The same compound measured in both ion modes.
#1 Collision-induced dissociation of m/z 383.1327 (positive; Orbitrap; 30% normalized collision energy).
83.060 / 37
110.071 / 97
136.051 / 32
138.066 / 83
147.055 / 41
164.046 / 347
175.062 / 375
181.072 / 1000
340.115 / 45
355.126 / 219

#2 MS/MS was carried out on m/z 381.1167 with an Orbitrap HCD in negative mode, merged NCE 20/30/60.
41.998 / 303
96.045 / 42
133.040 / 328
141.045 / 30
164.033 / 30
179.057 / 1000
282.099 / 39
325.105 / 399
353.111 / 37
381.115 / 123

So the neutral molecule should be 382.1254 from 383.1327 as [M+H]+; 382.1240 from 381.1167 as [M-H]-.
{"formula": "C15H14N10O3", "fragments": "from the [M-H]- precursor, 353.111 C15H13N8O3-, 282.099 C14H12N5O2-, 179.057 C7H7N4O2-, 133.040 C7H5N2O-, 41.998 CNO-", "smiles": "Cn1ccnc1C1(CNC(=O)c2ccc(-c3nn[nH]n3)cn2)NC(=O)NC1=O"}
